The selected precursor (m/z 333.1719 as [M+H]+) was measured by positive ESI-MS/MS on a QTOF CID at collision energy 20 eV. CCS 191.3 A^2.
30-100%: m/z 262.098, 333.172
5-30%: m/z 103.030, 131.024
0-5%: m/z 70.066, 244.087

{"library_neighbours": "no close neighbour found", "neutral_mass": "332.1637", "formula": "C20H20N4O", "fragments": "262.098 C16H12N3O+, 131.024 C7H3N2O+, 103.030 C6H3N2+", "diagnostic_ions": "70.066 = pyrrolinium (proline/pyrrolidine immonium)", "smiles": "N#Cc1ccc(C(=O)N2CCc3c(CN4CCCC4)cccc32)nc1"}
